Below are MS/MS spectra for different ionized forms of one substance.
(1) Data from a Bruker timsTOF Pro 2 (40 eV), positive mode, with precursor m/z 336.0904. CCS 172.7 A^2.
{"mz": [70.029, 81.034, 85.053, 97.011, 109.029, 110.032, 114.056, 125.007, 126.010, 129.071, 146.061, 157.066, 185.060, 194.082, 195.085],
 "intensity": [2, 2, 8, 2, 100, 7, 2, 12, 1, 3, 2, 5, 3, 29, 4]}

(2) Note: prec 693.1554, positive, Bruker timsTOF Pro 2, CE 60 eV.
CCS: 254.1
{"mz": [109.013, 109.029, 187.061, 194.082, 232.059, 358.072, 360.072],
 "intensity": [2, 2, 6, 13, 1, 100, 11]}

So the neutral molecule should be 335.0831 from 336.0904 as [M+H]+; 335.0831 from 693.1554 as [2M+Na]+.
FORMULA	C16H17NO5S
FRAGMENTS	from the [2M+Na]+ precursor, 358.072 C16H17NNaO5S+, 194.082 C10H12NO3+
SMILES	O=C(c1occc1CS(=O)(=O)c1ccccc1)N1CCOCC1
NAME	4-{3-[(benzenesulfonyl)methyl]furan-2-carbonyl}morpholine
